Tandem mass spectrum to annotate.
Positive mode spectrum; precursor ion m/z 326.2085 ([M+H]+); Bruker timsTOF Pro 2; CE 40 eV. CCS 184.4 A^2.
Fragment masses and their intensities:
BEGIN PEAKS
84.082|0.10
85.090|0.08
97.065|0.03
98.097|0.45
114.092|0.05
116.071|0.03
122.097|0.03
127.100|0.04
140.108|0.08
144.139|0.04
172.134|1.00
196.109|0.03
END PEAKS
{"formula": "C16H27N3O4", "smiles": "COCC1CN(Cc2noc(C3CCOCC3)n2)CC(C)(C)O1"}
